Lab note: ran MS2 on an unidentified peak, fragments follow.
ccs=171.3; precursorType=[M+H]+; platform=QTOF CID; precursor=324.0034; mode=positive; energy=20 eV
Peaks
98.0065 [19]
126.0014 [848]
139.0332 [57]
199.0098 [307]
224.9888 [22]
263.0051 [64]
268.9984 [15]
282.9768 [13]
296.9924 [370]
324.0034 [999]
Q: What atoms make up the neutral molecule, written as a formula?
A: C13H10ClN3OS2
Q: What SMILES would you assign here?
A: c12cc(Cl)ccc1sc(N(C)C(=O)c1scnc1C)n2
